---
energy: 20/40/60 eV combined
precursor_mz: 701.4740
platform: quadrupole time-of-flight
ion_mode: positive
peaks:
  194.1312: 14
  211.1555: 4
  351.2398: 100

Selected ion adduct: [2M+H]+
exact_mass_neutral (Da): 350.2318
Molecular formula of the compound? C18H30N4O3
Peak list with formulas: 351.2398 C18H31N4O3+; 211.1555 C10H19N4O+
Annotated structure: Cn1c(CC2CCCCC2NC(=O)CCC2CCOCC2)n[nH]c1=O
